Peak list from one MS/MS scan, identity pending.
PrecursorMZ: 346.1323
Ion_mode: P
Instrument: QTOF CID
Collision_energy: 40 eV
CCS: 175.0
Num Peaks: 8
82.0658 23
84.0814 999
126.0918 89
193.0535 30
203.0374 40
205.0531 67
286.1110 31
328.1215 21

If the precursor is [M+H]+, then M = 346.1323 - 1.0073 = 345.1250 Da.
66 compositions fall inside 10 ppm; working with C18H20ClN3O2 (+1.8 ppm; RDBE 10).
Fragment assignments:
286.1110 C16H17ClN3+, loss of C2H4O2
205.0531 C11H10ClN2+, loss of C7H11NO2
203.0374 C11H8ClN2+, loss of C7H13NO2
126.0918 C7H12NO+, loss of C11H9ClN2O
84.0814 C5H10N+, loss of C13H11ClN2O2
Rough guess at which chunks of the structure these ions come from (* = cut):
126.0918 *C1(C)CCN(C(C)=O)C1
84.0814 *N1CCC(*)(C)C1
In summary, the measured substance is CC(=O)N1CCC(C)(C(=O)Nc2cccc3c(Cl)c(C)cnc23)C1, of composition C18H20ClN3O2.
